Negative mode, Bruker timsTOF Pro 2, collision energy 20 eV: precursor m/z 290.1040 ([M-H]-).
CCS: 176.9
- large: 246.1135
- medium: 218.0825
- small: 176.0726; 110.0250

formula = C15H17NO5
fragments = 246.1135 C14H16NO3-; 218.0825 C12H12NO3-; 176.0726 C10H10NO2-
neutral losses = CO2 (carbon dioxide) to 246.1135
rdbe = 8
name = 5-({4-oxaspiro[bicyclo[3.2.0]heptane-6,1'-cyclobutan]-7-yl}carbamoyl)furan-2-carboxylic acid
smiles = O=C(O)c1ccc(C(=O)NC2C3CCOC3C23CCC3)o1
